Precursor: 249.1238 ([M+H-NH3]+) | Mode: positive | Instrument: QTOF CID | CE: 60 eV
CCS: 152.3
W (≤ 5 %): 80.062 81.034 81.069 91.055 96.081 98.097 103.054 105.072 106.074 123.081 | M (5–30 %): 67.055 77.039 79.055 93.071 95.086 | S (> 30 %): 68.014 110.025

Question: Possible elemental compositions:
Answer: C13H19N3O3 (+1.6 ppm), C11H21F2N3S (+2.4 ppm), C10H20FN3O4 (-2.7 ppm), C11H24NO4P (-4.6 ppm), C12H24ClNO3 (-5.3 ppm); 10 CHNOPSFCl formulas within 10 ppm
Question: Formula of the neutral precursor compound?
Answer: C13H19N3O3
Question: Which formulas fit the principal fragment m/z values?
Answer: 110.025 C5H4NO2+, 95.086 C7H11+, 79.055 C6H7+, 77.039 C6H5+, 68.014 C3H2NO+
Question: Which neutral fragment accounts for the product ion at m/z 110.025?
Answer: C8H13NO
Question: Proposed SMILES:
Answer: Cc1ocnc1C(=O)NC1(CC(N)=O)CCCCC1
